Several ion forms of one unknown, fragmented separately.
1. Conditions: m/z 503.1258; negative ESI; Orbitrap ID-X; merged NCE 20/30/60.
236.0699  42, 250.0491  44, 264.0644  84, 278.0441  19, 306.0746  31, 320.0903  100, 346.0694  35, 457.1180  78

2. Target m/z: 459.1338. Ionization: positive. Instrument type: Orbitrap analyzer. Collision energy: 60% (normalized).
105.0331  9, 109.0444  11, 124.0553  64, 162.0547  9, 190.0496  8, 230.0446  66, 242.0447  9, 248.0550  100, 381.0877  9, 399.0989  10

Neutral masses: 458.1276 from 503.1258 as [M+HCOO]-; 458.1265 from 459.1338 as [M+H]+.
1. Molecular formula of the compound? C26H19FN2O5
2. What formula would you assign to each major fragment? from the [M+H]+ precursor, 242.0447 C13H8NO4+, 230.0446 C12H8NO4+, 124.0553 C7H7FN+, 109.0444 C7H6F+, 105.0331 C7H5O+
3. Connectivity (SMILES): c1cc(F)ccc1NC(=O)Cn1cc(C(=O)c2ccccc2)c(=O)c2cc3c(cc21)OCCO3
